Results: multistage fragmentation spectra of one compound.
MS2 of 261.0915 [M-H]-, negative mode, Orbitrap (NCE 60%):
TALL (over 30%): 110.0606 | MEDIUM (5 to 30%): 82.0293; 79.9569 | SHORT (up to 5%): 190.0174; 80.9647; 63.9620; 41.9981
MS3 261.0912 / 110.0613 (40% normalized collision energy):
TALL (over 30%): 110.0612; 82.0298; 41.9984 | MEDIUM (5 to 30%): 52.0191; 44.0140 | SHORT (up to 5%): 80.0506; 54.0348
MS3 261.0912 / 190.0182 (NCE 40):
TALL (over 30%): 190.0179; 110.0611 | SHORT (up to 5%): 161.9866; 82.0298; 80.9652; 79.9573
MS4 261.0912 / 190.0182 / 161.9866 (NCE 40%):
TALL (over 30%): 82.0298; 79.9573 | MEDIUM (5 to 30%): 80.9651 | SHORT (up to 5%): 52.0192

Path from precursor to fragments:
C10H17N2O4S-, minus C4H9NO3S gives C6H8NO-
C10H17N2O4S-, minus C4H9N gives C6H8NO4S-, minus C2H4 gives C4H4NO4S-
Question: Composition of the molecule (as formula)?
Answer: C10H18N2O4S
Question: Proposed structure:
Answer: O=C(O)C1CCC(NS(=O)(=O)N2CCCC2)C1
